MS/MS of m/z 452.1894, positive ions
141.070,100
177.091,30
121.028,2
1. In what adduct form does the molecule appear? [M+H]+
2. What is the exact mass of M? 451.1817
3. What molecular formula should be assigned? C26H29NO4S
4. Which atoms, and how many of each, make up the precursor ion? C26H30NO4S+
5. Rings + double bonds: 13
6. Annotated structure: CC(C)COc1ccc(C(=O)N(Cc2cccc3ccccc23)C2CCS(=O)(=O)C2)cc1
7. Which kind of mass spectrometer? Orbitrap ID-X
8. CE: 20% (normalized)
